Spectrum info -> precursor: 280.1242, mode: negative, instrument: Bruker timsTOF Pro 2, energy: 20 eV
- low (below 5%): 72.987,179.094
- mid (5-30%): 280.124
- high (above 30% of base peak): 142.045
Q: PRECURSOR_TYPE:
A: [M-H]-
Q: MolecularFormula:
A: C12H19N5OS
Q: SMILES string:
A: CC(C)c1nnc(NC(=O)NCCN2CC=CC2)s1
